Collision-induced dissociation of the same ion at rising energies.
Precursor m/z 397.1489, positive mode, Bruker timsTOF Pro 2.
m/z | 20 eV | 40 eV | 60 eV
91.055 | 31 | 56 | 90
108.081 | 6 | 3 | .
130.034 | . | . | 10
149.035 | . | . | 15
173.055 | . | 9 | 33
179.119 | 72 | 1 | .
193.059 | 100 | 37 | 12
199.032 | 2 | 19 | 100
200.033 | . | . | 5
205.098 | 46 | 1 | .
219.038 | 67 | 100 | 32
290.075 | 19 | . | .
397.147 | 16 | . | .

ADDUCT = [M+H]+
FRAGMENTS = 290.075 C11H11F3N3O3+; 219.038 C8H6F3N2O2+; 193.059 C7H8F3N2O+; 149.035 C7H5N2O2+
FORMULA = C18H19F3N4O3
SMILES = C(NC(=O)CCNC(=O)Nc1cnc(C(F)(F)F)cc1OC)c1ccccc1
